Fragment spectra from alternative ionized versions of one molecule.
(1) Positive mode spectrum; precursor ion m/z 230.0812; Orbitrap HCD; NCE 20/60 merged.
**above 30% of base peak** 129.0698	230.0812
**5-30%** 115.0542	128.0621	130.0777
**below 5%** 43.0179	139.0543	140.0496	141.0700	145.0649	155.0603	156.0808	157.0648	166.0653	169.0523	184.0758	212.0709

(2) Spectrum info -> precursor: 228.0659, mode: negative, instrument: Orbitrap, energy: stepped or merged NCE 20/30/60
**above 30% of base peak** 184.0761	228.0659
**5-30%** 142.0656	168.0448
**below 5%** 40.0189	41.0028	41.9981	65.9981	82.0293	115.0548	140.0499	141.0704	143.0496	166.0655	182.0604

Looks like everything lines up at 229.0739 from 230.0812 as [M+H]+; 229.0732 from 228.0659 as [M-H]- neutral.
{"formula": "C13H11NO3", "fragments": "from the [M+H]+ precursor, 212.0709 C13H10NO2+, 156.0808 C11H10N+", "smiles": "Cc1[nH]c(=O)c(C(=O)O)cc1-c1ccccc1"}
